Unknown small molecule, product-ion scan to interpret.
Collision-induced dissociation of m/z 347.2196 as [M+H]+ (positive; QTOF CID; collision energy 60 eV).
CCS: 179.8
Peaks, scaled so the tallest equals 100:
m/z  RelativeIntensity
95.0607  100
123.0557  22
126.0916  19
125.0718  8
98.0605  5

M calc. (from [M+H]+): 347.2196 - 1.0073 = 346.2123 Da
Candidates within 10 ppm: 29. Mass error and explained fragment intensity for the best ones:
C14H27FN6O3 -1.6 ppm, 100%
C17H26N6O2 +1.7 ppm, 100%
C15H31N4O3P -3.0 ppm, 100%
C14H30N6O2S -8.0 ppm, 100%
Parsimony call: C17H26N6O2 (+1.7 ppm, RDBE 8) beats C14H27FN6O3, which covers the fragments equally but needs more heteroatom kinds.
Interpretation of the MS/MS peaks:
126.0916 C7H12NO+, loss of C10H15N5O
125.0718 C6H9N2O+, loss of C11H18N4O
123.0557 C6H7N2O+, loss of C11H20N4O
98.0605 C5H8NO+, loss of C12H19N5O
95.0607 C5H7N2+, loss of C12H20N4O2
Matched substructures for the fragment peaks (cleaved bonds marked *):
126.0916 *CC1OCCN(CC)C1*
125.0718 *C(=O)Cc1nc[nH]c1C
123.0557 *C(=O)Cc1nc[nH]c1C
95.0607 *Cc1nc[nH]c1C
Name: N-{[(2S,3S)-4-ethyl-3-(1-methyl-1H-pyrazol-5-yl)morpholin-2-yl]methyl}-2-(5-methyl-1H-imidazol-4-yl)acetamide; Formula: C17H26N6O2; SMILES: [nH]1cnc(CC(=O)NCC2OCCN(CC)C2c2ccnn2C)c1C
